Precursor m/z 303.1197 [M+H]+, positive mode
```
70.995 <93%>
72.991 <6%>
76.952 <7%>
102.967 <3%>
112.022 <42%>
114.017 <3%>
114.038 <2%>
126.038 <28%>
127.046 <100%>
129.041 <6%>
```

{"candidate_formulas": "C13H22N2O2S2 (+0.5 ppm), C10H15FN6O4 (-4.8 ppm), C9H22N2O7S (-7.8 ppm), C13H19FN2O3S (+7.9 ppm), C11H21F3N2S2 (+8.6 ppm); 46 CHNOPSFCl formulas within 10 ppm", "formula": "C13H22N2O2S2", "groups": "amide, thiazole", "smiles": "C(=O)(NCC(C)C)C(C)S(=O)Cc1csc(CC)n1", "instrument": "Bruker timsTOF Pro 2", "collision_energy": "60 eV", "ccs": "168.6"}
